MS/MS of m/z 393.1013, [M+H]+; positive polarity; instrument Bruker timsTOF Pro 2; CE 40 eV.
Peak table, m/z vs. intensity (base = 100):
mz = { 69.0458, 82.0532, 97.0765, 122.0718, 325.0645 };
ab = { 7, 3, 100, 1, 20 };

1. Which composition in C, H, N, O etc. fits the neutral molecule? C15H16F4N4O2S
2. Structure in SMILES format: CN1CCN(S(=O)(=O)c2ccc(F)cc2C(F)(F)F)CC1c1ncc[nH]1
